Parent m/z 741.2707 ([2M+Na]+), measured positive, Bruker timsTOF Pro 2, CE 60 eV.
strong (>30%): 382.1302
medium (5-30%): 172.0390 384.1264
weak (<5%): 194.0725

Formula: C19H22ClN3O2
Rdbe: 10
Smiles: Cc1ccn(CC(=O)NC2CCCN(c3ccccc3Cl)C2)c(=O)c1
Name: N-[1-(2-chlorophenyl)piperidin-3-yl]-2-(4-methyl-2-oxo-1,2-dihydropyridin-1-yl)acetamide
